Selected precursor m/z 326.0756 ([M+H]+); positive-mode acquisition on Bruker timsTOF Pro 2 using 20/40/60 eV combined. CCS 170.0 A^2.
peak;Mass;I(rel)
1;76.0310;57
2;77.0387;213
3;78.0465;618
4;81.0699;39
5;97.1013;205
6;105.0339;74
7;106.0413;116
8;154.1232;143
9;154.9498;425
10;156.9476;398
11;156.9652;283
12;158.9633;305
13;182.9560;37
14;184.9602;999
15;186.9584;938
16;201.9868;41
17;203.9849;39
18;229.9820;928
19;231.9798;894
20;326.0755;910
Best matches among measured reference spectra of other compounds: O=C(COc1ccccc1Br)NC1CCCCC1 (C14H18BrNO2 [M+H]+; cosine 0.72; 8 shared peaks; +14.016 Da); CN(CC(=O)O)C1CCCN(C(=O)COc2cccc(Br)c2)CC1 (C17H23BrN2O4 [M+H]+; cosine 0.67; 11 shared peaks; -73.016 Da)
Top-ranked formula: C15H20BrNO2
Molecular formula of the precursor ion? C15H21BrNO2+
Which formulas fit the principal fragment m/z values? 229.9820 C8H9BrNO2+; 184.9602 C7H6BrO+; 78.0465 C6H6+
Elucidated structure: CC1CCC(NC(=O)COc2ccccc2Br)CC1
